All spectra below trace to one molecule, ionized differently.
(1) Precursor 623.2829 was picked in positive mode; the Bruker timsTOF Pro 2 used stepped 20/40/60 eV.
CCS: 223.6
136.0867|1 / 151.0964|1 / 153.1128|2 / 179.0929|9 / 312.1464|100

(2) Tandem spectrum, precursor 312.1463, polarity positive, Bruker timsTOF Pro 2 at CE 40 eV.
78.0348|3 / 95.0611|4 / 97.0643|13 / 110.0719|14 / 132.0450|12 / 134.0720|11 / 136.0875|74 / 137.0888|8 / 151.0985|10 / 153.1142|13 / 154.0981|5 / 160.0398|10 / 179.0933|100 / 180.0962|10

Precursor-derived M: 311.1378 from 623.2829 as [2M+H]+; 311.1390 from 312.1463 as [M+H]+.
Question: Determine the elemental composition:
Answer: C16H17N5O2
Question: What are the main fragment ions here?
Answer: from the [2M+H]+ precursor, 312.1464 C16H18N5O2+, 179.0929 C8H11N4O+
Question: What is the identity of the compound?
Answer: 2-(1,2-benzoxazol-3-yl)-N-{3-methyl-5H,6H,7H,8H-[1,2,4]triazolo[4,3-a]pyridin-6-yl}acetamide
Question: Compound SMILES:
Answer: Cc1nnc2n1CC(NC(=O)Cc1noc3ccccc13)CC2
